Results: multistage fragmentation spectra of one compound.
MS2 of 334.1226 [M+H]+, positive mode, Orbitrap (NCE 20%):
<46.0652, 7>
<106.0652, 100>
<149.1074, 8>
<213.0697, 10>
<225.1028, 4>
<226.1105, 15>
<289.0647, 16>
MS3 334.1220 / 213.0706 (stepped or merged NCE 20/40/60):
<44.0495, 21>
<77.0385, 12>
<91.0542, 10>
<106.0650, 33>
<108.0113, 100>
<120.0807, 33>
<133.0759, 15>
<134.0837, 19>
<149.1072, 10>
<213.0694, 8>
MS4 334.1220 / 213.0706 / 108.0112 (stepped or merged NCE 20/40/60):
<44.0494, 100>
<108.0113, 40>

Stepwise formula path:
C16H20N3O3S+, minus C7H7NO gives C9H13N2O2S+, minus C7H7N gives C2H6NO2S+
1. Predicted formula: C16H19N3O3S
2. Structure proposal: CN(C)S(=O)(=O)N(CC(=O)Nc1ccccc1)c1ccccc1
